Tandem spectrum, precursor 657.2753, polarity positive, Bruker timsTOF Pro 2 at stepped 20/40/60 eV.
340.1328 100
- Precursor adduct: [2M+Na]+
- Best-fit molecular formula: C18H20FNO3
- Total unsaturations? 9
